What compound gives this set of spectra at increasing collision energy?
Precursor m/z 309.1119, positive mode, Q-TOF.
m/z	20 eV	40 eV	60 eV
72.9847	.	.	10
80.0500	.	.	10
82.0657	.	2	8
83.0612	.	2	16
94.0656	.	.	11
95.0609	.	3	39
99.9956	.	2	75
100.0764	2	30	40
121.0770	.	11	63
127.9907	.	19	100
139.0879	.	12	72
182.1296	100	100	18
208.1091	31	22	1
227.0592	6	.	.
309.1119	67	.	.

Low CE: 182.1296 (C9H16N3O+) most intense. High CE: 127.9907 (C5H3ClNO+) most intense.
adduct	[M+H]+
fragments	208.1091 C10H14N3O2+, 182.1296 C9H16N3O+, 139.0879 C7H11N2O+, 127.9907 C5H3ClNO+, 100.0764 C5H10NO+, 99.9956 C4H3ClN+, 95.0609 C5H7N2+, 94.0656 C6H8N+
formula	C14H17ClN4O2
smiles	Cc1cnn(CC2CN(C(=O)c3cc(Cl)c[nH]3)CCO2)c1
